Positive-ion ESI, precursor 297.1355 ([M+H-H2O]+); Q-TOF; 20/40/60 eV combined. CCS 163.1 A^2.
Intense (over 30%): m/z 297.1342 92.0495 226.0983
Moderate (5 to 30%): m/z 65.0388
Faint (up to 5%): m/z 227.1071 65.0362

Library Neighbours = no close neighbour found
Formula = C16H18N4O3
Fragments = 92.0495 C6H6N+
Groups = amide, methoxy, pyridine
Smiles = c1cc(C)nc(NC(=O)CN(C)C(=O)c2cccnc2OC)c1
